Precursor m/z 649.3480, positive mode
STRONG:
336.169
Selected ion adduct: [2M+Na]+. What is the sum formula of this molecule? C18H23N3O2. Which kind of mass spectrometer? Bruker timsTOF Pro 2. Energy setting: 20 eV. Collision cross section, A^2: 240.8.
